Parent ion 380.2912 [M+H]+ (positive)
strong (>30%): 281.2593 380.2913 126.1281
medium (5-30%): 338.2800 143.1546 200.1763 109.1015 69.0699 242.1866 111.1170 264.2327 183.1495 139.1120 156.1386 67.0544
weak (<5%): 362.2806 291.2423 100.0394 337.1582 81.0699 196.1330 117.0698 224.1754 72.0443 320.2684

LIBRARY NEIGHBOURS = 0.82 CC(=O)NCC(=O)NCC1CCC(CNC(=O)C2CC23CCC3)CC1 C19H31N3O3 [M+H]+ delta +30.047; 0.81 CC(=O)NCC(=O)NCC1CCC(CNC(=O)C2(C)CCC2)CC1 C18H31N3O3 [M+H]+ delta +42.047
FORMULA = C21H37N3O3
GROUPS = amide
SMILES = CC(=O)NCC(=O)NCC1CCC(CNC(=O)C2CC(C(C)(C)C)C2)CC1
INSTRUMENT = Bruker timsTOF Pro 2
COLLISION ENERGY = 20/40/60 eV combined
CCS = 196.7
